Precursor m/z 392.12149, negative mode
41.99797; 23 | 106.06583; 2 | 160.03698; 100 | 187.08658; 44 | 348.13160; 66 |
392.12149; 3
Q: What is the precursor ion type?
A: [M-H]-
Q: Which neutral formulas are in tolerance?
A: C14H19ClF3N7O (-1.0 ppm), C19H18F3N3O3 (-3.2 ppm), C14H24N3O8P (-3.4 ppm); 72 CHNOPSFCl formulas within 5 ppm
Q: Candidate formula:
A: C19H18F3N3O3
Q: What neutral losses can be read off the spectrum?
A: CO2 (carbon dioxide) to 348.13160
Q: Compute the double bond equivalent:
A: 11
Q: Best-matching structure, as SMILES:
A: Cc1ccc(N2CC(CNC(=O)Nc3ccccc3C(F)(F)F)OC2=O)cc1
Q: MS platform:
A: Orbitrap ID-X
Q: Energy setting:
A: NCE 15%
